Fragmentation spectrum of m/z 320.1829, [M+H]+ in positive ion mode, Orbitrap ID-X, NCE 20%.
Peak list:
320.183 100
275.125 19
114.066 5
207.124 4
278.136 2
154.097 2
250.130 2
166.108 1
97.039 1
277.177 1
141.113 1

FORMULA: C14H21N7O2
SMILES: CCCOc1ccc(Oc2nc(NCC)nc(N(C)C)n2)nn1
